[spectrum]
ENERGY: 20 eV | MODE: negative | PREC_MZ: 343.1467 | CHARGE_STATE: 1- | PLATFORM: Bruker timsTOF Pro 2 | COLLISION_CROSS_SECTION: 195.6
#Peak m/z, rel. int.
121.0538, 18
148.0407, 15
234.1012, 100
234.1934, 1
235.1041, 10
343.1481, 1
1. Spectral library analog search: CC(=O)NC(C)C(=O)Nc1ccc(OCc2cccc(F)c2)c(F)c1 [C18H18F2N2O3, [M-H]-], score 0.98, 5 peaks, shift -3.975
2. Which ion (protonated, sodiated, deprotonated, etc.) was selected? [M-H]-
3. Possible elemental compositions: C19H21FN2O3 (+1.0 ppm), C12H29N2O5PS (+1.4 ppm), C15H27ClF2O4 (-7.6 ppm); 60 CHNOPSFCl formulas within 10 ppm
4. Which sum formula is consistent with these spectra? C19H21FN2O3
5. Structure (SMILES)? CCC(=O)NCC(=O)Nc1ccc(OCc2cccc(F)c2)cc1C
6. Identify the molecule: N-[({4-[(3-fluorophenyl)methoxy]-2-methylphenyl}carbamoyl)methyl]propanamide
